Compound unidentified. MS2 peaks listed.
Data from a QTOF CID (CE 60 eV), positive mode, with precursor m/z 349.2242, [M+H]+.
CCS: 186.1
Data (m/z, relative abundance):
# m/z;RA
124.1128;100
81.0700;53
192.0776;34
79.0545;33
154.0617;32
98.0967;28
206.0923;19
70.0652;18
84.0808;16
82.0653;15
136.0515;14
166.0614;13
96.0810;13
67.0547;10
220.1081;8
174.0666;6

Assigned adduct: [M+H]+. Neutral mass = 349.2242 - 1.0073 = 348.2169 Da.
Searched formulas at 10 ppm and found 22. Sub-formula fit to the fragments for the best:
C18H28N4O3 +2.2 ppm, 85%
C12H29N8O2P +5.2 ppm, 83%
C11H25FN10O2 +6.7 ppm, 81%
C16H27F3N4O +9.3 ppm, 72%
C14H24N10O +10.0 ppm, 76%
The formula C18H28N4O3 best accounts for the observed fragments, at +2.2 ppm and RDBE 7.
Proposed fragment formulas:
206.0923 C10H12N3O2+, loss of C8H17NO
192.0776 C9H10N3O2+, loss of C9H19NO
154.0617 C6H8N3O2+, loss of C12H21NO
124.1128 C8H14N+, loss of C10H15N3O3
98.0967 C6H12N+, loss of C12H17N3O3
84.0808 C5H10N+, loss of C13H19N3O3; tetrahydropyridinium (piperidine type)
81.0700 C6H9+, loss of C12H20N4O3
79.0545 C6H7+, loss of C12H22N4O3
70.0652 C4H8N+, loss of C14H21N3O3
Bond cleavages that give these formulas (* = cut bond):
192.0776 *C(*)Nc1ncc(C(=O)OCC)c(C)n1
154.0617 *Nc1ncc(C(=O)O*)c(C)n1
84.0808 *C1CCN(*)CC1
Annotation: CCOC(=O)c1cnc(NC2CCN(C3CCOCC3)CC2)nc1C, C18H28N4O3
